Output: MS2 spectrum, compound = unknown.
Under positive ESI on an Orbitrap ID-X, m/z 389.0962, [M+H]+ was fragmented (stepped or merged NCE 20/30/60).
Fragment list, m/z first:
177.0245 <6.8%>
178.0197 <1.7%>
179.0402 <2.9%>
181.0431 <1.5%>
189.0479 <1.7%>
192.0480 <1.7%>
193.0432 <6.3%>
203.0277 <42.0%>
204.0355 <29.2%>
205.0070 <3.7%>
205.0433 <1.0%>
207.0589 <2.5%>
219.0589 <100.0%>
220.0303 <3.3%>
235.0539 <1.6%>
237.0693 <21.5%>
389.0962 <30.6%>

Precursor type [M+H]+; M(neutral) = 389.0962 - 1.0073 = 388.0889 Da.
Formula: C19H17FN2O4S, -1.0 ppm, RDBE 12 (one of 95 candidates at 5 ppm).
Diagnostic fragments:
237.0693 C11H13N2O2S+, loss of C8H5FO2
219.0589 C11H11N2OS+, loss of C8H7FO3
204.0355 C10H8N2OS+, loss of C9H10FO3
203.0277 C10H7N2OS+, loss of C9H11FO3
177.0245 C9H7NOS+, loss of C10H11FNO3
Substructure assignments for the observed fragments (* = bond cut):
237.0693 *OC1CN(c2nc3c(OC)cccc3s2)C1
219.0589 *C1CN(c2nc3c(OC)cccc3s2)C1
Pretty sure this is COc1cccc2sc(N3CC(OC(=O)COc4ccc(F)cc4)C3)nc12 - formula checks out as C19H17FN2O4S.
